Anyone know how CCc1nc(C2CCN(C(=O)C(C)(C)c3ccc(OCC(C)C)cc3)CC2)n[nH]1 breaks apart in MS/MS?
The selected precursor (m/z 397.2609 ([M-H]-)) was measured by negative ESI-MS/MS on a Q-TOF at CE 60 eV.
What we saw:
m/z	intensité
122.075	100
133.065	60
397.259	51
177.116	44
330.046	2
337.130	2
Ion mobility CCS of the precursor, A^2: 225.4
